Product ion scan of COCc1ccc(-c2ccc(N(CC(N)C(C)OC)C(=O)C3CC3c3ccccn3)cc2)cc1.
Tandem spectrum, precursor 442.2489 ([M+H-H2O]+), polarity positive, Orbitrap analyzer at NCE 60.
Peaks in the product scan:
226.1229 ; intensité 100 "C15H16NO+"
59.0489 ; intensité 39 "C3H7O+"
91.0538 ; intensité 24 "C7H7+"
195.1043 ; intensité 15 "C14H13N+"
118.0648 ; intensité 12 "C8H8N+"
185.1075 ; intensité 7 "C12H13N2+"
145.0758 ; intensité 6 "C9H9N2+"
208.1125 ; intensité 4 "C15H14N+"
234.1283 ; intensité 4 "C17H16N+"
45.0333 ; intensité 3 "C2H5O+"
101.1071 ; intensité 3 "C5H13N2+"
206.0970 ; intensité 3 "C15H12N+"
170.0844 ; intensité 3
194.0965 ; intensité 3 "C14H12N+"
